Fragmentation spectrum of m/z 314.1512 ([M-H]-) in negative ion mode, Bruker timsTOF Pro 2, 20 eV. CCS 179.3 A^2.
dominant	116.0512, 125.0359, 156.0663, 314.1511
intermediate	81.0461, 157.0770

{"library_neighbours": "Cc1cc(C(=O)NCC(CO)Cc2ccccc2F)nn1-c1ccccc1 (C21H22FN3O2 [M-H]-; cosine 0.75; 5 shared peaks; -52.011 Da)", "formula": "C17H21N3O3", "precursor_ion": "C17H20N3O3-", "groups": "amide, alcohol, benzene ring, pyrazole", "smiles": "Cc1cc(C(=O)NCC2(O)CCOCC2)nn1-c1ccccc1"}
